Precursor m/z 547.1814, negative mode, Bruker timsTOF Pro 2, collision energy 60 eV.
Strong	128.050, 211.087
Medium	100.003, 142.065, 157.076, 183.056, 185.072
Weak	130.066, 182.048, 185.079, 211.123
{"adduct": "[2M-H]-", "formula": "C14H14N2O4", "fragments": "211.087 C13H11N2O-, 185.072 C11H9N2O-, 183.056 C11H7N2O-, 128.050 C9H6N-, 100.003 C3H2NO3-", "groups": "carboxylic acid; amide; alcohol; benzene ring; pyridine", "smiles": "CC(O)C(NC(=O)c1cccc2cccnc12)C(=O)O"}
